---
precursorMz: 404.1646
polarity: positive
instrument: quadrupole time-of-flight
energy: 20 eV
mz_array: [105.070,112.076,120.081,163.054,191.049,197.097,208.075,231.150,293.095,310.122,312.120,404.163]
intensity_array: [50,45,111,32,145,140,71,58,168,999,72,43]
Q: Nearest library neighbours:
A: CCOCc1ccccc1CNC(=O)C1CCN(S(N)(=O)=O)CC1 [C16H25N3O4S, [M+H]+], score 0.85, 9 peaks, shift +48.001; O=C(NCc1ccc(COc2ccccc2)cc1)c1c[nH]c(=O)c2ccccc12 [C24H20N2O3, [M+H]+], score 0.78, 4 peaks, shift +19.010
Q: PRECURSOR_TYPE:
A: [M+H]+
Q: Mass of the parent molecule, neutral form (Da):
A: 403.1566
Q: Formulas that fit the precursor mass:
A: C20H25N3O4S (+1.9 ppm), C15H25F4N3O3S (+5.1 ppm), C12H26FN5O7S (+9.0 ppm); 120 CHNOPSFCl formulas within 10 ppm
Q: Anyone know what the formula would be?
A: C20H25N3O4S
Q: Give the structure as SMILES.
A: NS(=O)(=O)N1CCC(C(=O)NCc2ccccc2COc2ccccc2)CC1
